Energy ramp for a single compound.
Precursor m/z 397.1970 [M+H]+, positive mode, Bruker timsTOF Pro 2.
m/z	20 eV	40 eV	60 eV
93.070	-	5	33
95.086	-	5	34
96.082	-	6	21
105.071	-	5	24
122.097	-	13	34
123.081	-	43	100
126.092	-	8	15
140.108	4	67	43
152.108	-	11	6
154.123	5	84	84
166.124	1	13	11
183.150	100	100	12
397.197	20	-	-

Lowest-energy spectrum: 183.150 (C10H19N2O+) on top. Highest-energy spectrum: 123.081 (C8H11O+) on top.
- Assign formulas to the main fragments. 183.150 C10H19N2O+, 166.124 C10H16NO+, 154.123 C9H16NO+, 152.108 C9H14NO+, 140.108 C8H14NO+, 126.092 C7H12NO+, 123.081 C8H11O+, 96.082 C6H10N+
- Empirical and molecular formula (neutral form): C18H23F3N6O
- Structure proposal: NCC1CN(Cc2nnnn2-c2ccc(C(F)(F)F)cc2)CC12CCOCC2
